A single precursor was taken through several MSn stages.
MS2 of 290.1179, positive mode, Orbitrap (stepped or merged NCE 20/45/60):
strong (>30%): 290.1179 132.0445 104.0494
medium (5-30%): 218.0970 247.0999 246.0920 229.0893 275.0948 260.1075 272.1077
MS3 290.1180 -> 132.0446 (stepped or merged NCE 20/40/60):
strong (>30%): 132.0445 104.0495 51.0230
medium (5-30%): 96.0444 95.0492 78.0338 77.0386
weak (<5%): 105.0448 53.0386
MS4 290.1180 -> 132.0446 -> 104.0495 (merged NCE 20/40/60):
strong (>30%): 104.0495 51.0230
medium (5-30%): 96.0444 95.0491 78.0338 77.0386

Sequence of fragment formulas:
C19H16NO2+ -(C11H10O)-> C8H6NO+ -(CO)-> C7H6N+
Adduct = [M+H]+
Formula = C19H15NO2
Smiles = c1cc(C(=O)C=Cc2cccnc2)cc2ccc(OC)cc12
